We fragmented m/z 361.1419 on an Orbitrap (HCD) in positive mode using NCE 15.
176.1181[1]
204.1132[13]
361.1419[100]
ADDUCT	[M+H]+
CANDIDATE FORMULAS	C14H26ClFO7 (-1.3 ppm), C18H21ClN4O2 (-1.9 ppm), C11H20F4N6OS (-2.6 ppm), C19H16N6O2 (+3.2 ppm), C15H21FN2O7 (+3.7 ppm); 48 CHNOPSFCl formulas within 5 ppm
FORMULA	C18H21ClN4O2
FRAGMENTS	204.1132 C11H14N3O+
RDBE	10
SMILES	c1c(Cl)ccc(OC)c1NC(=O)C1CCN(c2ccc(C)nn2)CC1
